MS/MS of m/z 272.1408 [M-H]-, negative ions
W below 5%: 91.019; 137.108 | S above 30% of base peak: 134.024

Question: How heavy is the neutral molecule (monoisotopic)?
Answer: 273.1477
Question: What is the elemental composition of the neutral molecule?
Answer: C15H19N3O2
Question: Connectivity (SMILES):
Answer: Cn1nc(C(C)(C)C)cc1C(=O)Nc1cccc(O)c1
Question: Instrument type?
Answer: Bruker timsTOF Pro 2
Question: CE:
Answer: 40 eV
Question: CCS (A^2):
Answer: 174.4
